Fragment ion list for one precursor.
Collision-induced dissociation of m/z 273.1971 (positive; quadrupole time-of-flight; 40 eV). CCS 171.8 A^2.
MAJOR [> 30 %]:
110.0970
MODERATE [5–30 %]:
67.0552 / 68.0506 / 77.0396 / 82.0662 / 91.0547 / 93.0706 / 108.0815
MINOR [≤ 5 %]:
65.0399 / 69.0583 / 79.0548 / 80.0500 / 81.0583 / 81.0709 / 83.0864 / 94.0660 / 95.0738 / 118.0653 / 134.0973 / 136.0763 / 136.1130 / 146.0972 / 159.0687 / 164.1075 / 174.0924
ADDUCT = [M+H]+
NEUTRAL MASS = 272.1889
PRECURSOR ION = C17H25N2O+
DIAGNOSTIC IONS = 91.0547 = benzyl/tropylium; 77.0396 = phenyl
FORMULA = C17H24N2O
RDBE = 7
GROUPS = amide; secondary amine; benzene ring; pyrrolidine
SMILES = N(C(=O)C1CCC(C2CC2)N1)c1ccc(C)c(CC)c1
